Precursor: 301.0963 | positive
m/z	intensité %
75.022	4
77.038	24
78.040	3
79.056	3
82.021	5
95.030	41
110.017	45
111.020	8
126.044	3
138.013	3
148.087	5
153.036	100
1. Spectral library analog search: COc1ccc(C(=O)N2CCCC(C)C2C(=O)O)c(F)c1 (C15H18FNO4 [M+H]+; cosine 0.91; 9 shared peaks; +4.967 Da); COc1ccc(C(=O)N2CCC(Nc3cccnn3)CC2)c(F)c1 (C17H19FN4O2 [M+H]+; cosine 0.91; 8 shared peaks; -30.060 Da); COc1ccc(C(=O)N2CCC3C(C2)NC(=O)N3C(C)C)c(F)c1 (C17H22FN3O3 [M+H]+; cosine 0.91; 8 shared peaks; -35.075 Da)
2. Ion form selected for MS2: [M+Na]+
3. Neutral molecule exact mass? 278.1067
4. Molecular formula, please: C14H15FN2O3
5. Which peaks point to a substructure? 77.038 = phenyl
6. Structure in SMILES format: COc1ccc(C(=O)N(C)Cc2cc(C)on2)c(F)c1
7. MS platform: Bruker timsTOF Pro 2
8. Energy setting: 60 eV
9. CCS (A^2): 168.2
